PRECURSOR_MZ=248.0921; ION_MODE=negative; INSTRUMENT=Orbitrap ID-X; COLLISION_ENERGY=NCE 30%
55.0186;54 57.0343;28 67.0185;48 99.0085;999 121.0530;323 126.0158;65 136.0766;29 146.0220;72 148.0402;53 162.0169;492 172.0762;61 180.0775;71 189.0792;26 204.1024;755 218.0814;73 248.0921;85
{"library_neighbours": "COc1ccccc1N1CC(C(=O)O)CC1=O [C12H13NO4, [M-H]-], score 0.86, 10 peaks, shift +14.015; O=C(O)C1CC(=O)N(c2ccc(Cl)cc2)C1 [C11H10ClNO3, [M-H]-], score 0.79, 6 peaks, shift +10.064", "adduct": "[M-H]-", "formula": "C13H15NO4", "groups": "carboxylic acid; lactam; methoxy; benzene ring", "smiles": "COc1ccc(C)cc1N1CC(C(=O)O)CC1=O"}
